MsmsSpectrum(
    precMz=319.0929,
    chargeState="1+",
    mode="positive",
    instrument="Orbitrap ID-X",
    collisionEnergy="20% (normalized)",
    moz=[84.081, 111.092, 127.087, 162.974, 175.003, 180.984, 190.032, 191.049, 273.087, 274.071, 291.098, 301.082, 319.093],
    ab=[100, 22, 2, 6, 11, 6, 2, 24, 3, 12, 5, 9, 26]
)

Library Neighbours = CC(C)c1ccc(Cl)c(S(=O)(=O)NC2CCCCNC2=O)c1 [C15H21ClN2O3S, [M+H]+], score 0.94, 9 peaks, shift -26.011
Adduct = [M+H]+
Formula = C13H16F2N2O3S
Smiles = Cc1cc(F)c(S(=O)(=O)NC2CCCCNC2=O)cc1F
